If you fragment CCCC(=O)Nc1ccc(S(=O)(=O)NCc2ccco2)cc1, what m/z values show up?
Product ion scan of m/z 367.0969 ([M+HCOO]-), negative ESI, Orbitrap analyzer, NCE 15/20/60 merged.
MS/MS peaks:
63.9619 (3, O2S-), 64.9697 (4, HO2S-), 92.0500 (8, C6H6N-), 122.0242 (4), 123.0319 (2), 133.0401 (5), 161.0840 (16, C10H11NO-), 162.0917 (22, C10H12NO-), 176.0947 (4), 177.0788 (5), 197.0018 (22, C7H5N2O3S-), 321.0913 (100, C15H17N2O4S-)
